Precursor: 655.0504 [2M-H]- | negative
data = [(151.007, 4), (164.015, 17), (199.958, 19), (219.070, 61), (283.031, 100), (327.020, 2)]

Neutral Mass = 328.0285
Formula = C13H13ClN2O4S
Fragments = 199.958 C7H3ClNO2S-
Smiles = CC1CN(S(=O)(=O)c2ccc(C#N)c(Cl)c2)CC1C(=O)O
Instrument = Bruker timsTOF Pro 2
Collision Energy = 60 eV
Ccs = 231.1
